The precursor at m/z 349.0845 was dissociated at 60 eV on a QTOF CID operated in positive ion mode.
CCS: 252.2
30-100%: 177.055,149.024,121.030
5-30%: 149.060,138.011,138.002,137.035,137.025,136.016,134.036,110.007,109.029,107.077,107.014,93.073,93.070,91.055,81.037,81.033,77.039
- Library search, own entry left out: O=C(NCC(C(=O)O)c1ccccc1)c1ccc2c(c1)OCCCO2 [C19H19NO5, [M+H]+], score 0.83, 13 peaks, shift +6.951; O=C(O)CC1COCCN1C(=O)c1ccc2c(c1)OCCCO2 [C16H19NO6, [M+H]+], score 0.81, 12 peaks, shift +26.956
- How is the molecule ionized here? [M+H]+
- Candidate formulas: C16H16N2O5S (-2.2 ppm), C9H14ClFN10S (-6.9 ppm), C14H18ClF5S (+9.9 ppm); 113 CHNOPSFCl formulas within 10 ppm
- What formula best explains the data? C16H16N2O5S
- Structure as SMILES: O=C(NCCc1nc(C(=O)O)cs1)c1ccc2c(c1)OCCCO2
